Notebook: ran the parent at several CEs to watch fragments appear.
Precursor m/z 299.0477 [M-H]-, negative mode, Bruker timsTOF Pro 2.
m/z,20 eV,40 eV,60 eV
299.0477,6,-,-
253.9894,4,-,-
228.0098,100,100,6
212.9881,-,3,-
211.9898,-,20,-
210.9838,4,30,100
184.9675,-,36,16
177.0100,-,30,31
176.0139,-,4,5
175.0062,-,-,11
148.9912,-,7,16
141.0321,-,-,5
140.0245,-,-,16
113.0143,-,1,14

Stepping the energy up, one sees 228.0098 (C9H8Cl2N3-) lose its lead to 210.9838 (C9H5Cl2N2-).
Question: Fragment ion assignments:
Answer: 228.0098 C9H8Cl2N3-, 210.9838 C9H5Cl2N2-, 184.9675 C7H3Cl2N2-, 175.0062 C9H4ClN2-, 148.9912 C7H2ClN2-, 113.0143 C7HN2-
Question: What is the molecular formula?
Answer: C12H14Cl2N4O
Question: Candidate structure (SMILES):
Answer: CCNC(=O)NC(C)c1nc2cc(Cl)c(Cl)cc2[nH]1
Question: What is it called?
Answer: 1-[1-(5,6-dichloro-1H-1,3-benzodiazol-2-yl)ethyl]-3-ethylurea
